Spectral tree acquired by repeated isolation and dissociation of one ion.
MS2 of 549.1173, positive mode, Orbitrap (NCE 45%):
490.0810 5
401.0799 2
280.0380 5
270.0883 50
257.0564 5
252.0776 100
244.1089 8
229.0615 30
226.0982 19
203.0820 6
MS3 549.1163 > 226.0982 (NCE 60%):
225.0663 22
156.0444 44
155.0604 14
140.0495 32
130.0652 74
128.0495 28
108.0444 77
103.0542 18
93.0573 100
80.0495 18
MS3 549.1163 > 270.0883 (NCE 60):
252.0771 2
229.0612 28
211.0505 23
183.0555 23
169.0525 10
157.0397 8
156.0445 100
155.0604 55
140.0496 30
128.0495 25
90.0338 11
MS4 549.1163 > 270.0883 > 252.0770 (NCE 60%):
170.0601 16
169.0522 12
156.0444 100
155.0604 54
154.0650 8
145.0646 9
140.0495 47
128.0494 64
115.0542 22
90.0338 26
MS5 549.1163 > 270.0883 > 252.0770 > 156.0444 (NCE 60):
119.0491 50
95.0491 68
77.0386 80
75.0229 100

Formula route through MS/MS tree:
C23H17F8N4O3+ -(C9H5F8N)-> C14H12N3O3+ -(H2O)-> C14H10N3O2+
{"adduct": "[M+H]+", "formula": "C23H16F8N4O3", "smiles": "CNC(=O)c1cc(Oc2ccc(NC(=O)Nc3cc(C(F)(C(F)(F)F)C(F)(F)F)ccc3F)cc2)ccn1", "name": "APS6-45"}
